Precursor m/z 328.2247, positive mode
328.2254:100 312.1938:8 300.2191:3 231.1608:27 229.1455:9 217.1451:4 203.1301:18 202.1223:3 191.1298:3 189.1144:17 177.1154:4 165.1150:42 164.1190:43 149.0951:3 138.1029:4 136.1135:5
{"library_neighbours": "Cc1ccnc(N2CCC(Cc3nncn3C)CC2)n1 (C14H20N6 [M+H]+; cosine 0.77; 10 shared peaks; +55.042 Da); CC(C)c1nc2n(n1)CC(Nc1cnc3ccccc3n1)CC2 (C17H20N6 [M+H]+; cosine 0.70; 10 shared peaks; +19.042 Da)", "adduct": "[M+H]+", "neutral_mass": "327.2171", "candidate_formulas": "C19H28F3N (+0.1 ppm), C17H25N7 (+0.9 ppm), C14H26FN7O (-2.6 ppm), C21H29NO2 (-7.4 ppm); 18 CHNOPSFCl formulas within 10 ppm", "formula": "C17H25N7", "fragments": "203.1301 C11H15N4+, 165.1150 C8H13N4+, 164.1190 C9H14N3+", "groups": "pyrrolidine; pyrimidine", "name": "N-[2-(propan-2-yl)-5H,6H,7H,8H-[1,2,4]triazolo[1,5-a]pyridin-6-yl]-6-(pyrrolidin-1-yl)pyrimidin-4-amine", "smiles": "CC(C)c1nc2n(n1)CC(Nc1cc(N3CCCC3)ncn1)CC2", "instrument": "Bruker timsTOF Pro 2", "collision_energy": "40 eV", "ccs": "188.6"}
